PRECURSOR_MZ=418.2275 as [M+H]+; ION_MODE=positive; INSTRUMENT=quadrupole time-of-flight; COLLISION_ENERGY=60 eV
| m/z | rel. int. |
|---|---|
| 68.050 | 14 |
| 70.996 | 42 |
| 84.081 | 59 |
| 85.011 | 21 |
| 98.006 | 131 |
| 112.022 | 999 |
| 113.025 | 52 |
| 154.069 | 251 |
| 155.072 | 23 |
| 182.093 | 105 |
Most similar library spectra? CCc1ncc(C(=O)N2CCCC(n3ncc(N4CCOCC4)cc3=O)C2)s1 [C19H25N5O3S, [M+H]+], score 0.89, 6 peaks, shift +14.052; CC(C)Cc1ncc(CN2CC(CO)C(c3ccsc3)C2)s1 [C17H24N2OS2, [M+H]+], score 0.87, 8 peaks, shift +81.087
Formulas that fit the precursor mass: C19H25F2N9 (+0.3 ppm), C21H31N5O2S (+0.9 ppm), C19H38Cl2FNO3 (-2.5 ppm), C26H28FN3O (-3.4 ppm), C24H27N5O2 (+9.0 ppm); 84 CHNOPSFCl formulas within 10 ppm
MolecularFormula: C21H31N5O2S
Elemental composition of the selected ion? C21H32N5O2S+
What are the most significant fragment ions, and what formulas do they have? 182.093 C8H12N3O2+, 154.069 C8H12NS+, 112.022 C5H6NS+, 98.006 C4H4NS+, 84.081 C5H10N+
Candidate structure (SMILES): C1(O)CCN(c2cnn(C3CCCN(Cc4cnc(CC(C)C)s4)C3)c(=O)c2)C1
